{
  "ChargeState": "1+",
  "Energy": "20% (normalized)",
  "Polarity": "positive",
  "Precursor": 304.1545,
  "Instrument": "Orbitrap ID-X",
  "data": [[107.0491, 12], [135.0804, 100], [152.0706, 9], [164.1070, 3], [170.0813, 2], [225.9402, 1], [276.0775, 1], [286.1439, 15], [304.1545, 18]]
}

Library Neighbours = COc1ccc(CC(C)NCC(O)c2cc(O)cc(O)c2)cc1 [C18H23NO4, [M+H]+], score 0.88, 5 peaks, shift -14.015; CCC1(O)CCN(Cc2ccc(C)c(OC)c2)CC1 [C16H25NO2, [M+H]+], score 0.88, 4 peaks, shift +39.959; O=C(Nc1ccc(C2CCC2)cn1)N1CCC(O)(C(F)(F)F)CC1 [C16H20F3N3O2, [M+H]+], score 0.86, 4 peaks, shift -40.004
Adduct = [M+H]+
Candidate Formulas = C17H21NO4 (+0.5 ppm), C10H21N7O2S (-1.7 ppm), C18H17N5 (-3.9 ppm); 12 CHNOPSFCl formulas within 5 ppm
Formula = C17H21NO4
Neutral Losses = H2O (water) to 286.1439
Rdbe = 8
Class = Benzenoids > Benzene and substituted derivatives > Phenethylamines
Groups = phenol, alcohol, secondary amine, benzene ring
Name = fenoterol
Smiles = CC(Cc1ccc(O)cc1)NCC(O)c1cc(O)cc(O)c1
